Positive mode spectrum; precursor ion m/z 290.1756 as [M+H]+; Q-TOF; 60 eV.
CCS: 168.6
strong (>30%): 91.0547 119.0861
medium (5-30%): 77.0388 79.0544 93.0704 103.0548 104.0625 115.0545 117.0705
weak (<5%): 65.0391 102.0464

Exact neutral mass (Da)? 289.1678
Parent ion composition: C17H24NO3+
Identify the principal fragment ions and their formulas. 119.0861 C9H11+; 91.0547 C7H7+; 77.0388 C6H5+
The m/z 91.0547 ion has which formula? C7H7+
Which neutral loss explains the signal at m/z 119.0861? C8H13NO3
Is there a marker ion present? 91.0547 = benzyl/tropylium, 77.0388 = phenyl
Neutral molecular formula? C17H23NO3
Compute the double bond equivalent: 7
Which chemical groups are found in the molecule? amide, benzene ring
Propose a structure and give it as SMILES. C1COCC(C(=O)N(Cc2ccc(C)c(C)c2)C2CC2)O1
Exam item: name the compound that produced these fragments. N-cyclopropyl-N-[(3,4-dimethylphenyl)methyl]-1,4-dioxane-2-carboxamide
